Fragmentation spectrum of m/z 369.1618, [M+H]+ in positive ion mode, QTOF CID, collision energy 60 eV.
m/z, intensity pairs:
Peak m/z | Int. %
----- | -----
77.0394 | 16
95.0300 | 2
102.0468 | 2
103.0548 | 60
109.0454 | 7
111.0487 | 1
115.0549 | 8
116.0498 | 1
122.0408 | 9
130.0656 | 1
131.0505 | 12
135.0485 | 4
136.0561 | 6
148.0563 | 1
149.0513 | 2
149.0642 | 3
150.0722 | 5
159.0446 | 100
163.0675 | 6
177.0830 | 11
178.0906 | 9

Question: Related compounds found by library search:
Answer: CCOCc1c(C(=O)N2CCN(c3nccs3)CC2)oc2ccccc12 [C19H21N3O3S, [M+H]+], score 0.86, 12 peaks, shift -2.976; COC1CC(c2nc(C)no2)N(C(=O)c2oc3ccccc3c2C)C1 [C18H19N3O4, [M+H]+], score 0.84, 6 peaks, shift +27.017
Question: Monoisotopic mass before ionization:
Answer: 368.1536
Question: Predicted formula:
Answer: C21H21FN2O3
Question: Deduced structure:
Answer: COCc1c(C(=O)N2CCN(c3ccccc3F)CC2)oc2ccccc12
Question: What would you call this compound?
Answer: 1-(2-fluorophenyl)-4-[3-(methoxymethyl)-1-benzofuran-2-carbonyl]piperazine
